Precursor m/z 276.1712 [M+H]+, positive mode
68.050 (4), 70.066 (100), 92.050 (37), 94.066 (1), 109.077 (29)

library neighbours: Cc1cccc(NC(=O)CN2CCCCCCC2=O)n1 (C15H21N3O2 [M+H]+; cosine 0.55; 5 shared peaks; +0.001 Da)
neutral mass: 275.1634
formula: C15H21N3O2
groups: amide, pyridine, pyrrolidine
smiles: CCCC(=O)N1CCCC1C(=O)Nc1cccc(C)n1
name: 1-butanoyl-N-(6-methylpyridin-2-yl)pyrrolidine-2-carboxamide
instrument: Bruker timsTOF Pro 2
collision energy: 60 eV
ccs: 165.3
